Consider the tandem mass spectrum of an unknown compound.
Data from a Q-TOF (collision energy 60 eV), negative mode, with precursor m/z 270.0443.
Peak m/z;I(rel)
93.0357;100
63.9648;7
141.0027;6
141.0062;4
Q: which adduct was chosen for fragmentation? [M-H]-. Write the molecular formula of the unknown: C11H13NO5S. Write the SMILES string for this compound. O=C(O)c1ccccc1S(=O)(=O)N1CCOCC1.
